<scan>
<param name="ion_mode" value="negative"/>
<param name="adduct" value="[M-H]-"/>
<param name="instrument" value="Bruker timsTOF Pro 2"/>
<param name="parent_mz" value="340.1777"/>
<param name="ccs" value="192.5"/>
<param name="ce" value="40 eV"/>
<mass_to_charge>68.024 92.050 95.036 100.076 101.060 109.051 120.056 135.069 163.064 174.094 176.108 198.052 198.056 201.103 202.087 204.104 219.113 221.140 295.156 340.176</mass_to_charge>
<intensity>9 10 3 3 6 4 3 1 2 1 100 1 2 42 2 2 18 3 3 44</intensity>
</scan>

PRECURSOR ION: C18H22N5O2-
FRAGMENTS: 219.113 C12H15N2O2-, 201.103 C12H13N2O-, 176.108 C11H14NO-, 92.050 C6H6N-, 68.024 C2H2N3-
FORMULA: C18H23N5O2
RDBE: 10
GROUPS: amide; benzene ring
SMILES: CC(C)(C)C(=O)Nc1ccccc1C(=O)NC1CCCn2ncnc21
NAME: 2-(2,2-dimethylpropanamido)-N-{5H,6H,7H,8H-[1,2,4]triazolo[1,5-a]pyridin-8-yl}benzamide
